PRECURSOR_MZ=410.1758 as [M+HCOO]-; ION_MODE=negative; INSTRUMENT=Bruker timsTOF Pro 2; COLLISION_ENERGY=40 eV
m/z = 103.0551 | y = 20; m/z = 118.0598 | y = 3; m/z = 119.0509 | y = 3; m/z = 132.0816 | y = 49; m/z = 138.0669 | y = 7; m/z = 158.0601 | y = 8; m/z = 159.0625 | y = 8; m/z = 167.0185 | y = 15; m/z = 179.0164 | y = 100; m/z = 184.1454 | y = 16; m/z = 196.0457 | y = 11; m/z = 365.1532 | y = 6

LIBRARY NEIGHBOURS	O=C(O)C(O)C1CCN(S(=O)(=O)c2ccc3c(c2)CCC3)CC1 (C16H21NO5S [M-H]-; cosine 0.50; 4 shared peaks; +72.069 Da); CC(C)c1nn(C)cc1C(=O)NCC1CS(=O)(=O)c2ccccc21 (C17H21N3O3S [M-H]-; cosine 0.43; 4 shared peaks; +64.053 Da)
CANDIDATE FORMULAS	C12H26F3N3O6 (+0.6 ppm), C18H27N3O3S (+0.8 ppm), C16H29F2N3S2 (+1.4 ppm), C13H27F4N3O2S (+4.3 ppm), C10H26ClF2N7O3 (+6.1 ppm); 52 CHNOPSFCl formulas within 10 ppm
FORMULA	C18H27N3O3S
RDBE	7
SMILES	CN1CCCCC(CNC(=O)NCC2CS(=O)(=O)c3ccccc32)C1
NAME	3-[(1,1-dioxo-2,3-dihydro-1lambda6-benzothiophen-3-yl)methyl]-1-[(1-methylazepan-3-yl)methyl]urea
